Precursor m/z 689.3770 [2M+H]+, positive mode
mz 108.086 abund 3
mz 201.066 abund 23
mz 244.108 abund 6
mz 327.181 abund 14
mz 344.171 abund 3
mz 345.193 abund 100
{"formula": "C18H24N4O3", "fragments": "345.193 C18H25N4O3+; 244.108 C13H14N3O2+; 201.066 C11H9N2O2+", "smiles": "Cc1c[nH]c(=O)n1-c1cccc(C(=O)N2CCN(CC(C)O)CC2)c1", "instrument": "Bruker timsTOF Pro 2", "collision_energy": "20/40/60 eV combined", "ccs": "264.8"}
